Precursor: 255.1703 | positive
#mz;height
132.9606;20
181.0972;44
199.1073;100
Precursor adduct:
[M+H]+
How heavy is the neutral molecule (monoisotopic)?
254.1630
Molecular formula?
C13H22N2O3
Note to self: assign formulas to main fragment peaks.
199.1073 C9H15N2O3+; 181.0972 C9H13N2O2+
Best-matching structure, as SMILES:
C1N(C(=O)OC(C)(C)C)CCCC12CNC(=O)C2
Which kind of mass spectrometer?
Orbitrap ID-X
Energy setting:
NCE 30
